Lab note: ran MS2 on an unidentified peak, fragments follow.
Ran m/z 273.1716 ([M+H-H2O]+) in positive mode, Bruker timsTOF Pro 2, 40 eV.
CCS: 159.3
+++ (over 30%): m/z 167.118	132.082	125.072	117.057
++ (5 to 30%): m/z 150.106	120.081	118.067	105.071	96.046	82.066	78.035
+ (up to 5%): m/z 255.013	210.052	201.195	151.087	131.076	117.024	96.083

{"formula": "C15H22N4O2", "smiles": "n1ccc(C2OCCCC2CNCc2conc2C)n1C"}
